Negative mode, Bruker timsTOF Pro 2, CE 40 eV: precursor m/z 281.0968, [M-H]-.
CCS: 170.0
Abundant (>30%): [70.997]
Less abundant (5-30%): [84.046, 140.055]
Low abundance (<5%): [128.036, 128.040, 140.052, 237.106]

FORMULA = C13H18N2O3S
FRAGMENTS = 140.055 C7H10NS-; 84.046 C4H6NO-
NAME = 2-({2-[2-(propan-2-yl)-1,3-thiazol-4-yl]ethyl}carbamoyl)cyclopropane-1-carboxylic acid
SMILES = CC(C)c1nc(CCNC(=O)C2CC2C(=O)O)cs1
